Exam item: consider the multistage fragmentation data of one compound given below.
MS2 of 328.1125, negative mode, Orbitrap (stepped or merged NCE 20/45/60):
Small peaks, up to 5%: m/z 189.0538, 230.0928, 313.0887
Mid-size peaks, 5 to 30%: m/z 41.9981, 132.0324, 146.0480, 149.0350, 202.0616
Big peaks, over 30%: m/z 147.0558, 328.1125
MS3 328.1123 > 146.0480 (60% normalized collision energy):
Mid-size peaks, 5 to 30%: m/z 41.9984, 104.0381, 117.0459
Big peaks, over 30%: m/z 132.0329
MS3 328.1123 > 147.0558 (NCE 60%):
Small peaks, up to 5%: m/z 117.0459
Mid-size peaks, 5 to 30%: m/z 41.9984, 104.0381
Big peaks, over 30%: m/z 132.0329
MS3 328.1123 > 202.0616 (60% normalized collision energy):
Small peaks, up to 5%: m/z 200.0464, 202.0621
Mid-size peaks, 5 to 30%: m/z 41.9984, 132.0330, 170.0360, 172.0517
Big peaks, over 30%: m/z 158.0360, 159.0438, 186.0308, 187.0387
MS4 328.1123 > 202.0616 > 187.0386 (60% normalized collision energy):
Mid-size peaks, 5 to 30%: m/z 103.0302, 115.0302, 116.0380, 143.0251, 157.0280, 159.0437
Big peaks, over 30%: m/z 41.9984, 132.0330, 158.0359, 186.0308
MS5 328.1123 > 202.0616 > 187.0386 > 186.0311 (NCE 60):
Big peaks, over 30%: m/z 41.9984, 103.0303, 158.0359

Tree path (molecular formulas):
C17H18N3O2S- -(C9H12NOS)-> C8H6N2O-
C17H18N3O2S- -(C9H11NOS)-> C8H7N2O-
C17H18N3O2S- -(C7H10S)-> C10H8N3O2- -(CH3)-> C9H5N3O2- -(H)-> C9H4N3O2-
1. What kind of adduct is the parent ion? [M-H]-
2. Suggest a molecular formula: C17H19N3O2S
3. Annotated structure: CC(CNC(=O)c1ccc2[nH]c(=O)n(C)c2c1)Cc1cccs1
